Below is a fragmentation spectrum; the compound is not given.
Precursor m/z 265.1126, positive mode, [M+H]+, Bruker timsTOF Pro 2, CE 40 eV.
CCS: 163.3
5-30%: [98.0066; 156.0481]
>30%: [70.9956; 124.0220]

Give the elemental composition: C12H16N4OS
Write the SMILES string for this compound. C1CC1c1cn(Cc2csc(C(C)OC)n2)nn1
